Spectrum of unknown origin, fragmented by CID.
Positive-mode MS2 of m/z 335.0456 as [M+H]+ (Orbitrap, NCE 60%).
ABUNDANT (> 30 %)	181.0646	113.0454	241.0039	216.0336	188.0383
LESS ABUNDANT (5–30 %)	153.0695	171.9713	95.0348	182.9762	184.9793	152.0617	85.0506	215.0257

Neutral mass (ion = [M+H]+): 335.0456 - 1.0073 = 334.0383 Da.
Tolerance 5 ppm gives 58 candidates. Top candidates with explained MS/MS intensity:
C14H12ClN4O2P -0.9 ppm, 100%
C15H12Cl2N4O -1.5 ppm, 100%
C9H9F2N6O4P -2.3 ppm, 100%
Tied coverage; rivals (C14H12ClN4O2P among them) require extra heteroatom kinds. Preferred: C15H12Cl2N4O, -1.5 ppm, RDBE 11.
Consistent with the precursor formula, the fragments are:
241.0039 C9H7Cl2N4+, loss of C6H6O
215.0257 C13H8ClO+, loss of C2H5ClN4
188.0383 C12H9Cl+, loss of C3H4ClN4O
182.9762 C9H5Cl2+, loss of C6H8N4O
181.0646 C13H9O+, loss of C2H4Cl2N4
171.9713 C7H4Cl2N+, loss of C8H9N3O
95.0348 C3H3N4+, loss of C12H10Cl2O
85.0506 C2H5N4+, loss of C13H8Cl2O
Portions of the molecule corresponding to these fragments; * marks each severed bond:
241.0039 *C(Nc1ncnn1*)c1ccc(Cl)c(Cl)c1
171.9713 *NC(*)c1ccc(Cl)c(Cl)c1
85.0506 *Nc1ncnn1*
Which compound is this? 5-(3,4-dichlorophenyl)-7-(2-furyl)-4,5,6,7-tetrahydro[1,2,4]triazolo[1,5-a]pyrimidine, C15H12Cl2N4O, SMILES Clc1ccc(C2CC(c3ccco3)n3ncnc3N2)cc1Cl.
